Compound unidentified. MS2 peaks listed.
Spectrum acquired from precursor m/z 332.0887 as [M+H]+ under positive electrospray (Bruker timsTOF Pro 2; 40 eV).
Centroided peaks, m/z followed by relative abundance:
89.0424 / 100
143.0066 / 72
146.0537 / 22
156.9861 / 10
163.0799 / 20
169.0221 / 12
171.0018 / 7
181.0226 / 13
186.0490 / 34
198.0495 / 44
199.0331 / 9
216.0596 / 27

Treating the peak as [M+H]+ leaves a neutral of 332.0887 - 1.0073 = 331.0814 Da.
Taking C15H19ClFNO2S from the 72 candidates at 10 ppm (+1.6 ppm error, RDBE 6).
Fragments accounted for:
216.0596 C10H12ClFNO+, loss of C5H8OS
198.0495 C10H10ClFN+, loss of C5H10O2S
186.0490 C9H10ClFN+, loss of C6H10O2S
143.0066 C7H5ClF+, loss of C8H15NO2S
89.0424 C4H9S+, loss of C11H11ClFNO2
Possible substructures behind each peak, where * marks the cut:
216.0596 *NC1CCOC1c1ccc(Cl)c(F)c1
143.0066 *C(*)c1ccc(Cl)c(F)c1
89.0424 *C(CC)SC
With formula C15H19ClFNO2S, the structure that explains the spectrum is CCC(SC)C(=O)NC1CCOC1c1ccc(Cl)c(F)c1.
